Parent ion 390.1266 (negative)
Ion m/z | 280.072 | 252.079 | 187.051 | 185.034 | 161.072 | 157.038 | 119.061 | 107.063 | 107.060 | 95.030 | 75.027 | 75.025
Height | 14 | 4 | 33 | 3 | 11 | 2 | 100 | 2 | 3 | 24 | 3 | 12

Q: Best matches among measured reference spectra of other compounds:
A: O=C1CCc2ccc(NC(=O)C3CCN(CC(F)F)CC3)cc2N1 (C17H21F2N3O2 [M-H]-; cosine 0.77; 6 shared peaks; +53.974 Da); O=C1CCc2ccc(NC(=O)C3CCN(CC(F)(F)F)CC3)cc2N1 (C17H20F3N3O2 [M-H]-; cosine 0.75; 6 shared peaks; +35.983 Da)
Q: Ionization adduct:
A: [M-H]-
Q: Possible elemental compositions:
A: C22H18FN3O3 (+1.7 ppm), C18H22F4NO2P (+3.7 ppm), C11H20F3N5O7 (+6.1 ppm), C18H14FN9O (+8.5 ppm); 127 CHNOPSFCl formulas within 10 ppm
Q: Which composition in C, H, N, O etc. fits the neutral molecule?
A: C22H18FN3O3
Q: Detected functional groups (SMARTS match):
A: amide; lactam; benzene ring; pyridine; aryl fluoride
Q: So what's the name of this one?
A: 2-[(2-fluorophenyl)methoxy]-N-(2-oxo-1,2,3,4-tetrahydroquinolin-7-yl)pyridine-3-carboxamide
Q: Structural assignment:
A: O=C1CCc2ccc(NC(=O)c3cccnc3OCc3ccccc3F)cc2N1
Q: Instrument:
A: Bruker timsTOF Pro 2
Q: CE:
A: 60 eV
Q: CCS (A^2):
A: 198.8
